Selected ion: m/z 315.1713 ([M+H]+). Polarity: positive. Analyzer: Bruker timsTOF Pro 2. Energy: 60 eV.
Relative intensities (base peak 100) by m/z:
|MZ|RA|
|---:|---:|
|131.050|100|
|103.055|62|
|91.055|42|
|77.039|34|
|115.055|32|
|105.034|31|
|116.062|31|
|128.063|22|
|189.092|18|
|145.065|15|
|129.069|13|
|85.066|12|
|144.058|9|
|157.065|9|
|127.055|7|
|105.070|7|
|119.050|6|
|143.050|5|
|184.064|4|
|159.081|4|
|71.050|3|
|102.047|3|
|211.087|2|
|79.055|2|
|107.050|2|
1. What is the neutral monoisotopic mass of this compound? 314.1630
2. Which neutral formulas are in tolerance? C12H28Cl2N4O (0.0 ppm), C18H22N2O3 (+3.1 ppm), C18H22F4 (-5.5 ppm), C14H26F3O2P (+5.6 ppm), C13H28F2N2S2 (-6.9 ppm); 36 CHNOPSFCl formulas within 10 ppm
3. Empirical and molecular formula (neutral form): C18H22N2O3
4. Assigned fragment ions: 131.050 C9H7O+, 103.055 C8H7+, 91.055 C7H7+
5. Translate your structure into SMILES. COC1(c2noc(-c3ccc(C4CCCOC4)cc3)n2)CCC1
